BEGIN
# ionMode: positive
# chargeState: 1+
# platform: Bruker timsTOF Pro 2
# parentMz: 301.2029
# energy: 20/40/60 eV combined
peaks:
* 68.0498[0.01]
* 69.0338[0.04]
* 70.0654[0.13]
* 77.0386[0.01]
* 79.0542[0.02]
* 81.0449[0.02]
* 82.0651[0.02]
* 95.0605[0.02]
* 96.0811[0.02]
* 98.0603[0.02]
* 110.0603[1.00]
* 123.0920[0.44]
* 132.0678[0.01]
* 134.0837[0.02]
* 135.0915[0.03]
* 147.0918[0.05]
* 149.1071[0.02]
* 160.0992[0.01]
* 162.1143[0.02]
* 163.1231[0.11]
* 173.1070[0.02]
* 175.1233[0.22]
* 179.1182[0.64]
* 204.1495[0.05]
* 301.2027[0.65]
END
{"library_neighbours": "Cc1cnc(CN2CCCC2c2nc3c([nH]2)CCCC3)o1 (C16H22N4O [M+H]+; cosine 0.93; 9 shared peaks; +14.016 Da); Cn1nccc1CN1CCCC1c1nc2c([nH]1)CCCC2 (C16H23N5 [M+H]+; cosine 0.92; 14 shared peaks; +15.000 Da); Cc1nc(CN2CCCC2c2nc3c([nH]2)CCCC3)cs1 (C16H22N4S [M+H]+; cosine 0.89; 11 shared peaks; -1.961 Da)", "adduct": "[M+H]+", "candidate_formulas": "C9H26ClFN8 (+1.1 ppm), C17H24N4O (+2.0 ppm), C11H26F2N4O3 (-5.6 ppm); 11 CHNOPSFCl formulas within 10 ppm", "formula": "C17H24N4O", "diagnostic_ions": "70.0654 = pyrrolinium (proline/pyrrolidine immonium)", "smiles": "Cc1nc(CN2CCCC2c2nc3c([nH]2)CCCC3)oc1C"}
